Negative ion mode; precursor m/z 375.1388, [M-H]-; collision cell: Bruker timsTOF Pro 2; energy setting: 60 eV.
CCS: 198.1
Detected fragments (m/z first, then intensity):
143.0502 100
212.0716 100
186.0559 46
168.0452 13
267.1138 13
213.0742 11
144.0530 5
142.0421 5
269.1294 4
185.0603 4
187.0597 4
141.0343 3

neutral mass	376.1457
precursor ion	C19H23N2O4S-
fragments	267.1138 C16H15N2O2-; 212.0716 C13H10NO2-; 186.0559 C11H8NO2-; 168.0452 C11H6NO-; 143.0502 C10H7O-
formula	C19H24N2O4S
rdbe	9
groups	amide; phenol; sulfonamide; benzene ring; piperidine
smiles	CCCS(=O)(=O)N1CCC(NC(=O)c2ccc3ccccc3c2O)CC1
name	1-hydroxy-N-[1-(propane-1-sulfonyl)piperidin-4-yl]naphthalene-2-carboxamide
